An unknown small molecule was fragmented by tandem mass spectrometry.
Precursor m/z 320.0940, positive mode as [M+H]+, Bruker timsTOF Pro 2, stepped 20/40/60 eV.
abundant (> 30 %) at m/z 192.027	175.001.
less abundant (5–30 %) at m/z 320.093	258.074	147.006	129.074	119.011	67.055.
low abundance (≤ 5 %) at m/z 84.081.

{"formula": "C14H16F3NO2S", "groups": "amide; phenol; thioether; benzene ring; aryl fluoride", "smiles": "CCSC1CCC(NC(=O)c2cc(F)c(F)c(O)c2F)C1"}
